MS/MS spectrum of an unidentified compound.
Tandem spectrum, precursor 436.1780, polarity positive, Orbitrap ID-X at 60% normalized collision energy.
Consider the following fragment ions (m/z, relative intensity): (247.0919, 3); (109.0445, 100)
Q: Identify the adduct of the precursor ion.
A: [M+H]+
Q: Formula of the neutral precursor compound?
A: C23H22FN5O3
Q: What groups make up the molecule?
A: amide, secondary amine, benzene ring, aryl fluoride
Q: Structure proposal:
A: Nc1nonc1C(=O)NCCNCc1c(OCc2ccccc2F)ccc2ccccc12
